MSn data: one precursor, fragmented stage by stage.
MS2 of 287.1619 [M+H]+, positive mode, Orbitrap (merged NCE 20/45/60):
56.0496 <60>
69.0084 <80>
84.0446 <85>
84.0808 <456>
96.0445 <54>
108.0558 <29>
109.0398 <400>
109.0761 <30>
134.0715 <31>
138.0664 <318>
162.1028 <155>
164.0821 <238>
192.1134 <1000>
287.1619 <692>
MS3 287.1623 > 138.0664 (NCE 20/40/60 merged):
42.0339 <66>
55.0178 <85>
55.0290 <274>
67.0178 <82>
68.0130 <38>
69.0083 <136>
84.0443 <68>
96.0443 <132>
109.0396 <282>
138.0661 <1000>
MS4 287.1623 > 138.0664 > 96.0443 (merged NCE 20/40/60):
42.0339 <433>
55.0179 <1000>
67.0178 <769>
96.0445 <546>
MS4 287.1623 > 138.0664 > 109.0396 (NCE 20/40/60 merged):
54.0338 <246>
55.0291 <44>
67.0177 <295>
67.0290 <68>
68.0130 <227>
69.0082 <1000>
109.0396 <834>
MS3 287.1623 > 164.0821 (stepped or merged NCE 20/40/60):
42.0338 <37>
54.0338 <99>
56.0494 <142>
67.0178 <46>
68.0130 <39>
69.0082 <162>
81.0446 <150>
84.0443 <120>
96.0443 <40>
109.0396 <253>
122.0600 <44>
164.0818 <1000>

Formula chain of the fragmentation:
C14H19N6O+ -(C8H11N3)-> C6H8N3O+ -(CH2N2)-> C5H6NO+
C14H19N6O+ -(C8H11N3)-> C6H8N3O+ -(CH3N)-> C5H5N2O+
C14H19N6O+ -(C6H9N3)-> C8H10N3O+
FORMULA: C14H18N6O
SMILES: Cc1cc(=O)[nH]c(N2CCCC(Nc3cnccn3)C2)n1
